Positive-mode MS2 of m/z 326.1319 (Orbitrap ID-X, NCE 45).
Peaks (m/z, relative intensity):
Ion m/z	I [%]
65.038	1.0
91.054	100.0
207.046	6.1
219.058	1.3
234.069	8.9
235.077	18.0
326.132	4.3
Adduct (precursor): [M+H]+
Anyone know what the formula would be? C18H19N3OS
Structure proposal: Cn1c(NCc2ccccc2)nc2sc3c(c2c1=O)CCCC3
